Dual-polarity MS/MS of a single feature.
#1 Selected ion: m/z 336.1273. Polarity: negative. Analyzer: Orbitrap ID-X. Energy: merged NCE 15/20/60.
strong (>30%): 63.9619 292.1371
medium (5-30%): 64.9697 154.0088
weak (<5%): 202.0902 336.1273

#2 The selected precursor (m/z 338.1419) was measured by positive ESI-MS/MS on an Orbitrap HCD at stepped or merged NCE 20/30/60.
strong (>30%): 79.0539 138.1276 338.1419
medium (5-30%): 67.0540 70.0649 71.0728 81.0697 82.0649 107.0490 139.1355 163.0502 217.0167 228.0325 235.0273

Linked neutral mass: 337.1346 from 336.1273 as [M-H]-, 337.1346 from 338.1419 as [M+H]+
Question: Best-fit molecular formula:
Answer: C17H23NO4S
Question: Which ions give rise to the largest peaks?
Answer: from the [M+H]+ precursor, 138.1276 C9H16N+, 107.0490 C7H7O+, 81.0697 C6H9+, 79.0539 C6H7+, 71.0728 C4H9N+
Question: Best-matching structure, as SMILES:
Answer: c1cc(CC(=O)O)cc(S(=O)(=O)N2CCC(C3CCCC3)C2)c1
